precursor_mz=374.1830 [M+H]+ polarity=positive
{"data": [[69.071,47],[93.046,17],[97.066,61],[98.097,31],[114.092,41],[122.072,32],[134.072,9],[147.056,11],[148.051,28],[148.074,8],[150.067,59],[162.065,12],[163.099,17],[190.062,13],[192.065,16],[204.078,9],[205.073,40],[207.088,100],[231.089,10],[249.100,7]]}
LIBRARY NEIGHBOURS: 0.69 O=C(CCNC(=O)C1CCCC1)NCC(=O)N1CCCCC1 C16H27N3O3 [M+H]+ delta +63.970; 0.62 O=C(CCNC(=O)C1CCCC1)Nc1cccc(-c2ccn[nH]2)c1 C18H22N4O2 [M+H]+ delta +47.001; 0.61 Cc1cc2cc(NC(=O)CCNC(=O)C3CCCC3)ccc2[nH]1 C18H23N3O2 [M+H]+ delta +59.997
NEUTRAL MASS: 373.1750
FORMULA: C18H23N5O4
PRECURSOR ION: C18H24N5O4+
FRAGMENTS: 207.088 C9H11N4O2+, 150.067 C7H8N3O+, 114.092 C6H12NO+, 97.066 C6H9O+, 69.071 C5H9+
SMILES: Cn1c(=O)c2cc(NC(=O)CCNC(=O)C3CCCC3)cnc2n(C)c1=O
INSTRUMENT: Bruker timsTOF Pro 2
COLLISION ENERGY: 60 eV
CCS: 201.1
